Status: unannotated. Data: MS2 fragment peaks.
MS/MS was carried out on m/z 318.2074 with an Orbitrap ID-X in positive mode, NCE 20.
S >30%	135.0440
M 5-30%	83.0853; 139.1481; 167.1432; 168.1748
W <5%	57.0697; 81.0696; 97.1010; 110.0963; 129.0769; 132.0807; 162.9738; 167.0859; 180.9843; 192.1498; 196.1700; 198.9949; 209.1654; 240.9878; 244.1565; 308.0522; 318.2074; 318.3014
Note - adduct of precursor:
[M+H]+
Neutral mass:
317.1991
Annotated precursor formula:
C19H28NO3+
What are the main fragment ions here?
167.1432 C11H19O+; 139.1481 C10H19+; 135.0440 C8H7O2+
Do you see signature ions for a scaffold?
135.0440 = methylenedioxybenzyl or methoxybenzoyl
Predicted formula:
C19H27NO3
What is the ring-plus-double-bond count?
7
Compound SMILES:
CCCCC1CCC(C(=O)NCc2ccc3c(c2)OCO3)CC1
